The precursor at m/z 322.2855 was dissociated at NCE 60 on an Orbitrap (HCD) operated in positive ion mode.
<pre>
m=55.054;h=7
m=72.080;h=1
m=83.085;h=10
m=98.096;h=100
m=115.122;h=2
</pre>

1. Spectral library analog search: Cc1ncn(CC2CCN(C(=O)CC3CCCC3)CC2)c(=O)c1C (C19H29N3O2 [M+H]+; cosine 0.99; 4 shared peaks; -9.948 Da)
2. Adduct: [M+H]+
3. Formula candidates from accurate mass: C19H35N3O (+0.7 ppm), C16H36FN3O2 (-2.9 ppm)
4. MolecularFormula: C19H35N3O
5. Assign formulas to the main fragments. 98.096 C6H12N+; 83.085 C6H11+; 55.054 C4H7+
6. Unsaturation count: 4
7. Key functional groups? amide; tertiary amine; piperidine; piperazine
8. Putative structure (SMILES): C1(CN2CCN(C)CC2C)CCN(C(=O)CC2CCCC2)CC1
